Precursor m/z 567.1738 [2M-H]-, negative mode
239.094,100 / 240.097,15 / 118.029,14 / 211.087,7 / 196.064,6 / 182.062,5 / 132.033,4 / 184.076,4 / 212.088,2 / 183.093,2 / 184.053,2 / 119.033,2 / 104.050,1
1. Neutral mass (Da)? 284.0909
2. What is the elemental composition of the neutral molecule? C14H12N4O3
3. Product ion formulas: 239.094 C13H11N4O-; 118.029 C7H4NO-
4. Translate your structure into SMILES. Cn1nncc1C=C(CC(=O)O)c1nc2ccccc2o1
5. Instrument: Bruker timsTOF Pro 2
6. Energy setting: 20/40/60 eV combined
7. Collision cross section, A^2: 230.1
